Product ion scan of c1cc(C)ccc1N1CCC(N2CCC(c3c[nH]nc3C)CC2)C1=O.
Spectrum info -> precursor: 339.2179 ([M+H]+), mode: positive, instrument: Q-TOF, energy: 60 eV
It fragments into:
(84.0810, 8);(91.0547, 43);(93.0699, 8);(94.0654, 13);(107.0608, 19);(118.0652, 18);(120.0811, 100);(130.0653, 7)
(131.0727, 11);(135.0920, 8);(146.0972, 7);(174.0915, 9)
CCS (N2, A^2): 193.3
